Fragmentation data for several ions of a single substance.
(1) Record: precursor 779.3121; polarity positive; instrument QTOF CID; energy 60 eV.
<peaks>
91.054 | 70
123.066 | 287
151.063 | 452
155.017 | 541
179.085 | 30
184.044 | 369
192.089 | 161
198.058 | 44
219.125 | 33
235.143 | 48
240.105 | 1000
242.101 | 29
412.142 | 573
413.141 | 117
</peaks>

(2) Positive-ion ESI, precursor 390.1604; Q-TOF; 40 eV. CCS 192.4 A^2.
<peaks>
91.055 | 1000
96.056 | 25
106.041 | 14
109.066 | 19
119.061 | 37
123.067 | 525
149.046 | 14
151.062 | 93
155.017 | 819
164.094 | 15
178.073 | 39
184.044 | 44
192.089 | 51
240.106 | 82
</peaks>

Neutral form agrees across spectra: 389.1524 from 779.3121 as [2M+H]+; 389.1531 from 390.1604 as [M+H]+.
FORMULA: C18H23N5O3S
FRAGMENTS: from the [M+H]+ precursor, 240.106 C12H18NO2S+; 155.017 C7H7O2S+; 151.062 C6H7N4O+; 123.067 C5H7N4+; 91.055 C7H7+
SMILES: n1(C)ccc(-c2noc(C(CC(C)C)NS(=O)(=O)c3ccc(C)cc3)n2)n1
